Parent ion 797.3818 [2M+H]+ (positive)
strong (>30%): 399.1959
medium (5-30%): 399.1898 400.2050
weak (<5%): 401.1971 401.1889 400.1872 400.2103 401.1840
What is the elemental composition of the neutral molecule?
C19H30N2O5S
Which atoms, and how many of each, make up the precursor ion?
C38H61N4O10S2+
Which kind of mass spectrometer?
Bruker timsTOF Pro 2
Energy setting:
20 eV
CCS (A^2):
285.8
